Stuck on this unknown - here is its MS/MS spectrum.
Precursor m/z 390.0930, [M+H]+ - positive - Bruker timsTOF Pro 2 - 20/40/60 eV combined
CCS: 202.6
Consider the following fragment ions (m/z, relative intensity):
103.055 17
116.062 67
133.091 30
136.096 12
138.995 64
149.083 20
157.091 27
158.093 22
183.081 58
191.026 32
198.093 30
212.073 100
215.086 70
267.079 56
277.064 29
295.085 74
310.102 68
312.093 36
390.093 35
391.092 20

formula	C20H20ClNO3S
smiles	Cc1c(CS(C)(=O)=O)cccc1NCc1ccc(-c2ccccc2Cl)o1
